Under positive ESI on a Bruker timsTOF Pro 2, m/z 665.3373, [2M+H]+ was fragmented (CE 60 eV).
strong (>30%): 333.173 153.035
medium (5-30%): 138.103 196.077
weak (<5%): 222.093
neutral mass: 332.1649
formula: C17H21FN4O2
groups: amide, methoxy, benzene ring, aryl fluoride
smiles: COc1cccc(C(=O)N2CCn3c(C(C)C)nnc3C2C)c1F
